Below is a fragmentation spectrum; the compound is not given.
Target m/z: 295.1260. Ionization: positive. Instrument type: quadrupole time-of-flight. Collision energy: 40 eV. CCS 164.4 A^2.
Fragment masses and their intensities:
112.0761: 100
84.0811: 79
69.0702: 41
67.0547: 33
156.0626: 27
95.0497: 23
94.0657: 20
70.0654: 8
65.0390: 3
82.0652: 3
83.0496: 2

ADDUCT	[M+H]+
NEUTRAL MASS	294.1180
FRAGMENTS	156.0626 C8H8F2N+; 112.0761 C6H10NO+; 84.0811 C5H10N+; 69.0702 C5H9+; 67.0547 C5H7+
FORMULA	C15H16F2N2O2
RDBE	8
SMILES	O=C1CCCCC(C(=O)N2CCc3c(F)ccc(F)c32)N1
